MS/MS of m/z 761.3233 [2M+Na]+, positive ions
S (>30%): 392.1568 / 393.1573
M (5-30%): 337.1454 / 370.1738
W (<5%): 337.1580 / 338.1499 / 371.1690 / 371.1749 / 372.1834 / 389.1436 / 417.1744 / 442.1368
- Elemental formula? C18H22F3N3O2
- how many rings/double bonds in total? 8
- MS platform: Bruker timsTOF Pro 2
- CE: 40 eV
- CCS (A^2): 274.9
